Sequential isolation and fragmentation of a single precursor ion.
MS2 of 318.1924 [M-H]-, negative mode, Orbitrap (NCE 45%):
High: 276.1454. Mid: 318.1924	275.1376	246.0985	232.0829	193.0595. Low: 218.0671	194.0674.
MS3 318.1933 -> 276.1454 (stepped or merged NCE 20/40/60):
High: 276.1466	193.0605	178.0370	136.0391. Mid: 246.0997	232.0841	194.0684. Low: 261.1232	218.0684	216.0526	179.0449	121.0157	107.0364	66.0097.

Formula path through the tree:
C16H24N5O2- -(C3H6)-> C13H18N5O2-
1. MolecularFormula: C16H25N5O2
2. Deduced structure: CC(C)n1c(NC2CCCCC2)nc2c1c(=O)n(C)c(=O)n2C
